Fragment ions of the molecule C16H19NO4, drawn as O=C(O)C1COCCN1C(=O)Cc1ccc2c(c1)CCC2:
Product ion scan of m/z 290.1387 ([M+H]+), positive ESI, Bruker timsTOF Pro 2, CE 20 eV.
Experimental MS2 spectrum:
86.0605 / 18 C4H8NO+, 131.0858 / 64 C10H11+, 132.0657 / 100 C5H10NO3+, 244.1337 / 3 C15H18NO2+
290.1388 / 10 C16H20NO4+
Collision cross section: 169.6
